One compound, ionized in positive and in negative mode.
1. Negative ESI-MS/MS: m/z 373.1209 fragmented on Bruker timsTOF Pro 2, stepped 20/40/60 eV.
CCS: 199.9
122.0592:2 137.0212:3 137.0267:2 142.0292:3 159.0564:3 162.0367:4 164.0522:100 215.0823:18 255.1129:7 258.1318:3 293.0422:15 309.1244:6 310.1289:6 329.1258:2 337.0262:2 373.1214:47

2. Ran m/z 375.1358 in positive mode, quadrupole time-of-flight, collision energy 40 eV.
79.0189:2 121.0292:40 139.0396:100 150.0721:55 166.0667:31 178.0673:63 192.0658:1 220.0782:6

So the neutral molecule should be 374.1282 from 373.1209 as [M-H]-, 374.1285 from 375.1358 as [M+H]+.
Formula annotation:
C19H19FN2O5
Major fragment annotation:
from the [M-H]- precursor, 309.1244 C18H17N2O3-; 255.1129 C15H15N2O2-; 215.0823 C12H11N2O2-; 164.0522 C9H7FNO-; 162.0367 C9H5FNO-
Proposed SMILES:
Cc1oc(CNC(=O)CCN2C(=O)CCc3cc(F)ccc32)cc1C(=O)O
